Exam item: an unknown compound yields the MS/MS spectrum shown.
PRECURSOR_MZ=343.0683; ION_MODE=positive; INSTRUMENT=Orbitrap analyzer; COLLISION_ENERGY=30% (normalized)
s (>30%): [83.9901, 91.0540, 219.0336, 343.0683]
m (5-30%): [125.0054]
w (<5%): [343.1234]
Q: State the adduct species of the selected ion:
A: [M+H]+
Q: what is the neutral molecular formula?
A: C16H14N4OS2
Q: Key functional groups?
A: thioether, benzene ring, furan
Q: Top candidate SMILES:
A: c1coc(C)c1-c1nn2c(CSCc3ccccc3)nnc2s1
